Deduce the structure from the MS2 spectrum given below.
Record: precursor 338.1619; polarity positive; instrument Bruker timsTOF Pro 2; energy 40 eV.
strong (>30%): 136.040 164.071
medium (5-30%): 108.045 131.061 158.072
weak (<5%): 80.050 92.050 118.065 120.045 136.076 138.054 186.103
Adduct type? [M+H]+. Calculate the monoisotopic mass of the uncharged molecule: 337.1539. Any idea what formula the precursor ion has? C18H20N5O2+. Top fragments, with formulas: 164.071 C9H10NO2+; 158.072 C9H8N3+; 138.054 C7H8NO2+; 136.040 C7H6NO2+; 131.061 C8H7N2+; 120.045 C7H6NO+; 108.045 C6H6NO+. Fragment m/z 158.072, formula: C9H8N3+. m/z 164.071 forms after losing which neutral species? C9H10N4. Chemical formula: C18H19N5O2. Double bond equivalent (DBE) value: 12. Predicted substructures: amide; pyridine; pyrazole. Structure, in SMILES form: CCOc1nc(C)ccc1C(=O)NCc1cccnc1-n1cccn1.
